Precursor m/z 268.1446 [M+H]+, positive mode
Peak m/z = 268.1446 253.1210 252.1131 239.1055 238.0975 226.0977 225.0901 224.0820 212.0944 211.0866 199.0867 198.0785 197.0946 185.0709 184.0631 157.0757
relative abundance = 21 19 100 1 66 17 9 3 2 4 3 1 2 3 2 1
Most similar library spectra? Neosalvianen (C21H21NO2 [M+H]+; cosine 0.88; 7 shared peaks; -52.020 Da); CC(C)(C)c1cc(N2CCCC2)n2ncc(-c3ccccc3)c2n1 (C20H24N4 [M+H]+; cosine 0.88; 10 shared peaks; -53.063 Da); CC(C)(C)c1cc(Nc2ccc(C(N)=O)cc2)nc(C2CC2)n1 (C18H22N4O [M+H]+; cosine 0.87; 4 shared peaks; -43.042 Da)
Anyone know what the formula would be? C16H17N3O
Precursor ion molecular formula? C16H18N3O+
Give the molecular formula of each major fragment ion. 253.1210 C15H15N3O+, 252.1131 C15H14N3O+, 238.0975 C14H12N3O+
Connectivity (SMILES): CC(C)c1cc(-c2cncn2C)c2cccc(O)c2n1
Instrument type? Orbitrap ID-X
Which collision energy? NCE 60%
